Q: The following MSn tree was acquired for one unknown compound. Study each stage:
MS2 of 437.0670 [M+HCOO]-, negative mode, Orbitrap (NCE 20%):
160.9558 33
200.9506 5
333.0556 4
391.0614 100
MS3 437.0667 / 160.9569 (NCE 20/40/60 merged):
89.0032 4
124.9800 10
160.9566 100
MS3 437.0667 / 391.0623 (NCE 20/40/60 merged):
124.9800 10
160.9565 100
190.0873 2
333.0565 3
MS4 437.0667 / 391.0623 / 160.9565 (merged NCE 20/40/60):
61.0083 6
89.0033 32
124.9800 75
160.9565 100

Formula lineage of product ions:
C20H19Cl2N2O5-, minus C14H16N2O4 gives C6H3Cl2O-
C20H19Cl2N2O5-, minus CH2O2 gives C19H17Cl2N2O3-, minus C13H14N2O2 gives C6H3Cl2O-
- What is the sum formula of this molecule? C19H18Cl2N2O3
- Assigned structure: O=C(COc1ccc(Cl)cc1Cl)Nc1cccc(N2CCCCC2=O)c1
